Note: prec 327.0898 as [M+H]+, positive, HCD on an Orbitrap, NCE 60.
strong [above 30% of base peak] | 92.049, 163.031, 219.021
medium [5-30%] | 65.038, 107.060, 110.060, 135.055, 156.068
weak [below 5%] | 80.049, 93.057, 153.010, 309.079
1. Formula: C18H15ClN2O2
2. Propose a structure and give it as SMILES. Cc1ccc(-c2ccc(C(=O)NCc3cccnc3)o2)cc1Cl
